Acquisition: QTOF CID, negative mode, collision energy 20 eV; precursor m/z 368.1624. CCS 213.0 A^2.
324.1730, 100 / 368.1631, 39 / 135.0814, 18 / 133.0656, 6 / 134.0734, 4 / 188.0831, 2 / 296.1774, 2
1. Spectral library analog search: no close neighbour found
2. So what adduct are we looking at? [M-H]-
3. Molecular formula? C20H23N3O4
4. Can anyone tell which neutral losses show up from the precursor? CO2 (carbon dioxide) to 324.1730
5. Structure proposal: CC(C)c1ccc(OC2CCN(C(=O)c3cnc(C(=O)O)cn3)CC2)cc1
